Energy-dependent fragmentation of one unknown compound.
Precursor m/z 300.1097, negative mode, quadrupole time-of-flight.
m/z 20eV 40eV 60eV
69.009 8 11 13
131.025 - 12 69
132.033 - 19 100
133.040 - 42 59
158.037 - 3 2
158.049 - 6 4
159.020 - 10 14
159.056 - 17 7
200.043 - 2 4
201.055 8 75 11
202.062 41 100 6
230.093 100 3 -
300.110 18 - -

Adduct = [M-H]-
Fragments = 230.093 C12H12N3O2-, 202.062 C10H8N3O2-, 159.056 C9H7N2O-, 159.020 C8H3N2O2-, 133.040 C7H5N2O-, 131.025 C7H3N2O-, 69.009 C2HN2O-
Formula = C14H15N5O3
Smiles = c1cc(C(=O)NC(C)c2ncon2)cc2nc(OCC)[nH]c12
